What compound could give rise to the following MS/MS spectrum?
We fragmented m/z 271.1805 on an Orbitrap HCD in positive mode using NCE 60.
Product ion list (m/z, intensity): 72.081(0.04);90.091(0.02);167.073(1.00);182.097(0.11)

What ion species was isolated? [M+H]+
Molecular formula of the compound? C17H22N2O
Which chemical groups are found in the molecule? tertiary amine, benzene ring, pyridine
Deduced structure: CN(C)CCOC(C)(c1ccccc1)c1ccccn1
Give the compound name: UNII-WC177DTO9Q
